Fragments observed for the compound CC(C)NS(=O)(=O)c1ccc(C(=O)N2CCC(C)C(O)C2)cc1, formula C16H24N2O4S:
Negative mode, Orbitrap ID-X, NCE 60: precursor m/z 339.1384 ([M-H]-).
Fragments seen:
63.962	100
64.970	38
92.050	33
118.066	39
120.045	29
122.028	60
139.994	18
148.040	44
168.012	17
175.088	23
183.012	23
198.060	48
